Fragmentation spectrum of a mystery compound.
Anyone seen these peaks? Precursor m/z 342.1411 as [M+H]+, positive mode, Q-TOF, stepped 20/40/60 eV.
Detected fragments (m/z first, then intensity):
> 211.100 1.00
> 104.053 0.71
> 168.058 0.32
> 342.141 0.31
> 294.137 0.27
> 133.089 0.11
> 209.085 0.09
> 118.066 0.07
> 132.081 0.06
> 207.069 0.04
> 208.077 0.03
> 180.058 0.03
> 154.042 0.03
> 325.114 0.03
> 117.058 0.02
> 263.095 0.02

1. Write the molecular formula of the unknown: C16H24ClN3OS
2. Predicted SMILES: CSCCC(N)C(=O)N1CCN(c2cc(Cl)ccc2C)CC1
